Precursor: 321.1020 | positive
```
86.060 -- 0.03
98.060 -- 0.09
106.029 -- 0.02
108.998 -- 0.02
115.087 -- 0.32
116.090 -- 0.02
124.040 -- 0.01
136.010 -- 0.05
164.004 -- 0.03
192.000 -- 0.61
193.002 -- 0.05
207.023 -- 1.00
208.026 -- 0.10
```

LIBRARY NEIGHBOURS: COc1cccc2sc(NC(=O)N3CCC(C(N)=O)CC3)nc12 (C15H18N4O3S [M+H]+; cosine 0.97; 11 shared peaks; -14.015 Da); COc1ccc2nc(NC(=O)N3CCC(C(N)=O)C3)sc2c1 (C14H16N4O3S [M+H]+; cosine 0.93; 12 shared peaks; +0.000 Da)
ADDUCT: [M+H]+
NEUTRAL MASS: 320.0943
FORMULA: C14H16N4O3S
SMILES: COc1cccc2sc(NC(=O)N3CCC(C(N)=O)C3)nc12
INSTRUMENT: Bruker timsTOF Pro 2
COLLISION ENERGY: 20/40/60 eV combined
CCS: 172.5
